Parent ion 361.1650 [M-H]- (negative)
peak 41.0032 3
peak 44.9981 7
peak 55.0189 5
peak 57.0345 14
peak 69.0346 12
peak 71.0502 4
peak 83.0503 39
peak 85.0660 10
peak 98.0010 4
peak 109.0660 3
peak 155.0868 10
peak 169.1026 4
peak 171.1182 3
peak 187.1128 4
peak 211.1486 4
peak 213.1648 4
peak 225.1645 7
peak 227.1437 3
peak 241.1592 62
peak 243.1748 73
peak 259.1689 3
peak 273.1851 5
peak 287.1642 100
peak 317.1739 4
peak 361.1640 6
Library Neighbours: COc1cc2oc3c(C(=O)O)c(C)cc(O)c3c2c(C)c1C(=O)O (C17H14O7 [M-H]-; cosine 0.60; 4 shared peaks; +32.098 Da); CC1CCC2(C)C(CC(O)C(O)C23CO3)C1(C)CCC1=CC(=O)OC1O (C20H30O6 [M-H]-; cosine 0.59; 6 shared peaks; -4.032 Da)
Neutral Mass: 362.1729
Candidate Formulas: C18H28F2O3S (-1.2 ppm), C12H29F2N4O2PS (+1.6 ppm), C15H26F4O5 (+1.8 ppm), C20H26O6 (-1.8 ppm); 32 CHNOPSFCl formulas within 5 ppm
Formula: C20H26O6
Fragments: 287.1642 C18H23O3-; 243.1748 C17H23O-; 241.1592 C17H21O-
Class: Prenol lipids / Terpene lactones
Groups: lactone; alcohol
Smiles: CC1CCC23COC(=O)C2=CC(O)CC3C1(C)CCC1=CC(=O)OC1O
Instrument: Orbitrap ID-X
Collision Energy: NCE 45
